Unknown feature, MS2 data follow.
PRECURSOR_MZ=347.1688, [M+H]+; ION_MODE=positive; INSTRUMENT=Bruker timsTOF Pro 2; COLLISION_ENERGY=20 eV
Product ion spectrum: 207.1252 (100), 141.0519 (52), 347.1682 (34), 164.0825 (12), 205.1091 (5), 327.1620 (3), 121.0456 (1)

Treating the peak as [M+H]+ leaves a neutral of 347.1688 - 1.0073 = 346.1615 Da.
Considering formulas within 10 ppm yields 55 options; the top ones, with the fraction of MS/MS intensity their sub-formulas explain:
C15H21F3N4O2 -0.4 ppm, 100%
C16H25F2N2O2P -1.9 ppm, 100%
C18H20F2N4O +2.9 ppm, 100%
C10H19FN10O3 -3.0 ppm, 100%
C17H24F2O5 +6.8 ppm, 100%
C18H20F2N4O or C17H24F2O5? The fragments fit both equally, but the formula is C18H20F2N4O (+2.9 ppm, RDBE 10).
Key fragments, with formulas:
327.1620 C18H20FN4O+, loss of hydrogen fluoride (FH)
207.1252 C10H15N4O+, loss of C8H6F2
205.1091 C10H13N4O+, loss of C8H8F2
164.0825 C8H10N3O+, loss of C10H11F2N
141.0519 C8H7F2+, loss of C10H14N4O
Annotated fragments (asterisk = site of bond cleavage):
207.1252 *N1CCN(c2cc(C(N)=O)ccn2)CC1
205.1091 *N1CCN(c2cc(C(N)=O)ccn2)CC1
141.0519 *C(C)c1ccc(F)cc1F
Annotated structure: 2-{4-[1-(2,4-difluorophenyl)ethyl]piperazin-1-yl}pyridine-4-carboxamide (C18H20F2N4O), CC(c1ccc(F)cc1F)N1CCN(c2cc(C(N)=O)ccn2)CC1
